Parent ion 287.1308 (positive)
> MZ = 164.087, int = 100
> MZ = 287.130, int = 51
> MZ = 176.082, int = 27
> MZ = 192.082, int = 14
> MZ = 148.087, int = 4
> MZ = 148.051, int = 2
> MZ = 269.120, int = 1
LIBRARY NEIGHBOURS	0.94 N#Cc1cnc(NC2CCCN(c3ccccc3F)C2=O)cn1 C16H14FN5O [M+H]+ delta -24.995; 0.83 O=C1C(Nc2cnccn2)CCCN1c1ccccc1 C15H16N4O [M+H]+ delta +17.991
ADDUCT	[M+H]+
NEUTRAL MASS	286.1230
FORMULA	C15H15FN4O
FRAGMENTS	192.082 C11H11FNO+; 176.082 C9H10N3O+; 164.087 C10H11FN+; 148.087 C8H10N3+
GROUPS	lactam, benzene ring, aryl fluoride
SMILES	n1ccnc(NC2CCCN(c3ccccc3F)C2=O)c1
INSTRUMENT	Bruker timsTOF Pro 2
COLLISION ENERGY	20 eV
CCS	164.5
